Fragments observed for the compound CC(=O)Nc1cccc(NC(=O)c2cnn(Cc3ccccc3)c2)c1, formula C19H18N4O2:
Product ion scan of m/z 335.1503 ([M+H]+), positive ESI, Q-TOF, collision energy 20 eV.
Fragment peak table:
91.0547	100.0 C7H7+
95.0246	8.0 C4H3N2O+
159.0923	17.6 C10H11N2+
163.0874	2.6
185.0716	4.7 C11H9N2O+
189.0667	3.9
199.1238	2.2
225.1032	2.0
241.1341	44.9
257.1035	4.3 C13H13N4O2+
267.1130	4.9
293.1402	44.2 C17H17N4O+
317.1405	9.2 C19H17N4O+
335.1505	99.7 C19H19N4O2+
Collision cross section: 177.8
